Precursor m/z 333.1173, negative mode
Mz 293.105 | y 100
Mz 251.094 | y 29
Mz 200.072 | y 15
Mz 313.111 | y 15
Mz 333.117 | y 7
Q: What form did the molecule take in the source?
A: [M-H]-
Q: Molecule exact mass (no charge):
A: 334.1241
Q: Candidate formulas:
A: C16H16F2N4O2 (+1.3 ppm), C10H18N6O7 (+2.6 ppm), C15H18N4O5 (-9.4 ppm); 69 CHNOPSFCl formulas within 10 ppm
Q: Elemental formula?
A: C16H16F2N4O2
Q: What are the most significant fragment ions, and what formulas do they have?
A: 313.111 C16H14FN4O2-, 293.105 C16H13N4O2-, 251.094 C14H11N4O-
Q: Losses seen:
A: FH (hydrogen fluoride) to 313.111
Q: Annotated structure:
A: CC(=O)N1CCc2cc(C(=O)Nc3c(C(F)F)n[nH]c3C)ccc21
Q: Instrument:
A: Bruker timsTOF Pro 2
Q: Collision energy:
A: 20 eV
Q: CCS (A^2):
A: 181.5
